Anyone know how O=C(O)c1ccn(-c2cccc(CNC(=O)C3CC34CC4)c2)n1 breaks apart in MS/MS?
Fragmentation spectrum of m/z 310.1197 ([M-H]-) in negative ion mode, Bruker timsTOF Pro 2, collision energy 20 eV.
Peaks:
strong (>30%): 266.1300 [C16H16N3O-]
medium (5-30%): 156.0710 [C10H8N2-] 198.0679 [C11H8N3O-]
weak (<5%): 226.0961
